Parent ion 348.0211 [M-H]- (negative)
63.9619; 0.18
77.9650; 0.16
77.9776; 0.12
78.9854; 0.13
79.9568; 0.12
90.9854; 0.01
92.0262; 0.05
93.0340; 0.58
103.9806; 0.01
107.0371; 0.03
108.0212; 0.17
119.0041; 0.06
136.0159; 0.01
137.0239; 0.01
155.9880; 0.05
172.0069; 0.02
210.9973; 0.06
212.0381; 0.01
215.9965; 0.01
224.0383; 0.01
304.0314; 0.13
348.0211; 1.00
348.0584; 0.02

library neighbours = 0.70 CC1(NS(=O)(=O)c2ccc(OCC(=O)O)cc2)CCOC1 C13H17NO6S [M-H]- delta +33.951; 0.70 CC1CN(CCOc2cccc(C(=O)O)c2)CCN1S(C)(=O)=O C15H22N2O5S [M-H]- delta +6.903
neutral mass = 349.0290
formula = C12H15NO7S2
precursor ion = C12H14NO7S2-
fragments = 108.0212 C6H4O2-, 93.0340 C6H5O-, 63.9619 O2S-
smiles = CC1(NS(=O)(=O)c2ccc(O)c(C(=O)O)c2)CCS(=O)(=O)C1
instrument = Orbitrap ID-X
collision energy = stepped or merged NCE 20/45/60
